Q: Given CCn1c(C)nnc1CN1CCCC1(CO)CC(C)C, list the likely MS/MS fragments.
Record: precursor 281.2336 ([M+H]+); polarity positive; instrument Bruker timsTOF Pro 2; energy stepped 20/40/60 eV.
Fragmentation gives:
70.0659 3 C4H8N+
81.0706 4 C6H9+
84.0563 5 C3H6N3+
96.0816 4 C6H10N+
112.0873 25 C5H10N3+
114.0919 83 C6H12NO+
152.1438 6 C10H18N+
170.1546 100 C10H20NO+
